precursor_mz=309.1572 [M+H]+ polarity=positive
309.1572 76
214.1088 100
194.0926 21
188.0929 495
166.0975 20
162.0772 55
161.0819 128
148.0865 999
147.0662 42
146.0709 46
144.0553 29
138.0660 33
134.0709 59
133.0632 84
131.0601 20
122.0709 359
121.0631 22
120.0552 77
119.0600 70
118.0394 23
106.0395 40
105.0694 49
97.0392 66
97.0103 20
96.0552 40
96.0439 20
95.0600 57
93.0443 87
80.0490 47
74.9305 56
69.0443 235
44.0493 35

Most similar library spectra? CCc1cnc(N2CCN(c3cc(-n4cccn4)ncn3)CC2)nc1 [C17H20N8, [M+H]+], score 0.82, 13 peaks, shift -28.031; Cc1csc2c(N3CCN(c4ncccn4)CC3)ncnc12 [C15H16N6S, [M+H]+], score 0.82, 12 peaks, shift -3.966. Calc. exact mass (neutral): 308.1498. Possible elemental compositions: C15H16N8 (+0.4 ppm), C7H17F5N8 (+0.9 ppm), C11H21FN4O5 (+1.1 ppm), C14H26ClFN2S (+3.2 ppm), C14H20F4N2O (-4.1 ppm); 11 CHNOPSFCl formulas within 5 ppm. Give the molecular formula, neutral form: C15H16N8. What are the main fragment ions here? 188.0929 C9H10N5+; 148.0865 C8H10N3+; 122.0709 C6H8N3+. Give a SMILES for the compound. c1cnc(N2CCN(c3cc(-n4ccnc4)ncn3)CC2)nc1. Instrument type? Orbitrap ID-X. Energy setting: NCE 60%.
